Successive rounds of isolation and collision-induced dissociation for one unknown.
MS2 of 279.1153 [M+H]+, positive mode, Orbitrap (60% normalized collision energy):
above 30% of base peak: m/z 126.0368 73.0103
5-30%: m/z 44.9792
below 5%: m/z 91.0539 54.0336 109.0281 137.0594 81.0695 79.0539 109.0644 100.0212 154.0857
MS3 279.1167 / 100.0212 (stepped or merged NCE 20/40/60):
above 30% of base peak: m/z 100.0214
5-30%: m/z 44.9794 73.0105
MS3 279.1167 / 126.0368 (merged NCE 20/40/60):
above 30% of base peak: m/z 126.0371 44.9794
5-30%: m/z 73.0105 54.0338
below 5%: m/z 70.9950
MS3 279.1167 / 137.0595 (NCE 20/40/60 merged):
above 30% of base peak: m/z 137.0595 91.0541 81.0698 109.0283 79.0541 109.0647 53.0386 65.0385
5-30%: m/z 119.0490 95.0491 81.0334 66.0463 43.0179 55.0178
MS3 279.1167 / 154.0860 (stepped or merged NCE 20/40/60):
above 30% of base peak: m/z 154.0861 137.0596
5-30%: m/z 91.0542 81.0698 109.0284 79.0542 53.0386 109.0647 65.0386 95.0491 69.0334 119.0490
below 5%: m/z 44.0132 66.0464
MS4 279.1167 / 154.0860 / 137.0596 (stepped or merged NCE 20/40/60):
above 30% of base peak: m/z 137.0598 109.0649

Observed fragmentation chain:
C14H19N2O2S+, minus C10H13NO2 gives C4H6NS+
C14H19N2O2S+, minus C8H11NO2 gives C6H8NS+
C14H19N2O2S+, minus C6H10N2S gives C8H9O2+
C14H19N2O2S+, minus C6H7NS gives C8H12NO2+, minus H3N gives C8H9O2+
formula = C14H18N2O2S
smiles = Cc1csc(C(C)NC(=O)c2occc2C(C)C)n1
